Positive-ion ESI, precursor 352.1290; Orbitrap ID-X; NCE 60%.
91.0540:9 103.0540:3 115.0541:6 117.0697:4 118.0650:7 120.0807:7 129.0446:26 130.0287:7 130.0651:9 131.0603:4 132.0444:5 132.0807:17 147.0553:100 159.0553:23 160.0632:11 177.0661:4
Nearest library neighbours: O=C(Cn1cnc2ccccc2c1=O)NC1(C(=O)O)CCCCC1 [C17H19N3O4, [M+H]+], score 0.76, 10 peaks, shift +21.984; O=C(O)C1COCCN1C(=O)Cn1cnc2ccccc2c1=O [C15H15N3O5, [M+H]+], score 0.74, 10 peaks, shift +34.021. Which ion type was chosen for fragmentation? [M+H]+. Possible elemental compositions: C19H17N3O4 (-0.5 ppm), C16H21ClF3NO2 (+1.2 ppm), C11H21N5O6S (+1.3 ppm), C12H17N9O2S (-2.5 ppm), C12H14FN9O3 (+3.9 ppm); 36 CHNOPSFCl formulas within 5 ppm. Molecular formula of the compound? C19H17N3O4. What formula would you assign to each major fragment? 159.0553 C9H7N2O+, 147.0553 C8H7N2O+, 129.0446 C8H5N2+. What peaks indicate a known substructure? 120.0807 = phenylalanine immonium; 91.0540 = benzyl/tropylium. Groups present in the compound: carboxylic acid, amide, benzene ring, pyrimidine. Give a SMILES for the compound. O=C(Cn1cnc2ccccc2c1=O)NC(Cc1ccccc1)C(=O)O.
